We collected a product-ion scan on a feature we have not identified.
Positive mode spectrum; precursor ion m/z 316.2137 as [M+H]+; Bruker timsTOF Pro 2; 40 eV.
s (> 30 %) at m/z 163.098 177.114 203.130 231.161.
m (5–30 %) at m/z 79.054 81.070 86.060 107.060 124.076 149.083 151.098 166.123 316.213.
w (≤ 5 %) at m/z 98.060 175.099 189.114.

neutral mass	315.2059
precursor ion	C17H26N5O+
fragments	231.161 C13H19N4+; 203.130 C11H15N4+; 177.114 C9H13N4+; 163.098 C8H11N4+; 151.098 C7H11N4+; 124.076 C7H10NO+; 81.070 C6H9+; 79.054 C6H7+
formula	C17H25N5O
rdbe	8
groups	lactam, aniline nitrogen, pyrimidine
name	1-{1-[6-(cyclopropylamino)pyrimidin-4-yl]azepan-4-yl}pyrrolidin-2-one
smiles	O=C1CCCN1C1CCCN(c2cc(NC3CC3)ncn2)CC1
